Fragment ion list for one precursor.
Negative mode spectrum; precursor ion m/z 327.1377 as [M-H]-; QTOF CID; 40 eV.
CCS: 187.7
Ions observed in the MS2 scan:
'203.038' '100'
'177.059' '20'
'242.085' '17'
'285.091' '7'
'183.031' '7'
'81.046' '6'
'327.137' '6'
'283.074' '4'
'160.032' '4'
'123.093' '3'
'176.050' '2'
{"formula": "C16H17FN6O", "smiles": "Cc1cc(C(=O)Nc2ccc(F)c(-c3nc[nH]n3)c2)nn1C(C)C"}
